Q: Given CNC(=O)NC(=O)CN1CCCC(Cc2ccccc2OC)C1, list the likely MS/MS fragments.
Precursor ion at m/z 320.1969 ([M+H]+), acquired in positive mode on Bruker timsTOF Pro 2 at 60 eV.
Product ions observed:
above 30% of base peak	91.055 [C7H7+]
5-30%	121.066 [C8H9O+] 93.071 [C7H9+]
below 5%	147.081 [C10H11O+] 146.073 [C8H8N3+] 145.065 [C10H9O+] 131.050 [C9H7O+] 117.071 [C9H9+] 115.054 [C9H7+] 105.070 [C8H9+] 96.082 [C6H10N+] 84.082 [C5H10N+]
CCS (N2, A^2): 178.6
